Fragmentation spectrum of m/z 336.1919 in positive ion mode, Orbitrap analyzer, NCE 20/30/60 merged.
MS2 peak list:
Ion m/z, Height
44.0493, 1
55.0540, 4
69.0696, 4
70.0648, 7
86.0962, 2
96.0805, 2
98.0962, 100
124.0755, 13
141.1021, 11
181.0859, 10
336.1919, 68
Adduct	[M+H]+
Formula	C17H25N3O4
Smiles	COc1cc(C=NNC(=O)CN2CCCCC2)cc(OC)c1OC
